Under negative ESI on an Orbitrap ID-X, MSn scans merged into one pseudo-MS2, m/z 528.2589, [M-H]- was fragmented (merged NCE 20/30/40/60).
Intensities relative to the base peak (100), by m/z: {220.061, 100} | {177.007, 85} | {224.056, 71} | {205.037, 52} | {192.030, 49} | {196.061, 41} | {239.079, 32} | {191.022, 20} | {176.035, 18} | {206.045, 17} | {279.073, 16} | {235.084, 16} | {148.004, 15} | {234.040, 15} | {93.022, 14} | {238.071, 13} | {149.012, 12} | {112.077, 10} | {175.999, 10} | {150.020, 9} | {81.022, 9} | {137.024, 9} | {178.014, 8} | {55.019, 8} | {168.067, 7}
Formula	C29H39NO8
Precursor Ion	C29H38NO8-
Class	Organic acids and derivatives > Carboxylic acids and derivatives > Amino acids, peptides, and analogues
Groups	carboxylic acid; lactam; phenol; methoxy; benzene ring; prenyl
Smiles	COc1cc2c(c(O)c1OCC=C(C)CCC=C(C)CCC=C(C)C)CN(C(CCC(=O)O)C(=O)O)C2=O
